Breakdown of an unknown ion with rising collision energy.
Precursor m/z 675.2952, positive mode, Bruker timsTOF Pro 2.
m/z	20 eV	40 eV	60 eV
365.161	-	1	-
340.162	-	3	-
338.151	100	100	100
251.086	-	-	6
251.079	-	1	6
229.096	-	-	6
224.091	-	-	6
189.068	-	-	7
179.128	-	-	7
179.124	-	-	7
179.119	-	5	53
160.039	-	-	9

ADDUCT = [2M+H]+
FORMULA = C19H19N3O3
SMILES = O=C(Cc1noc2ccccc12)N1CCC(OCc2ccncc2)C1
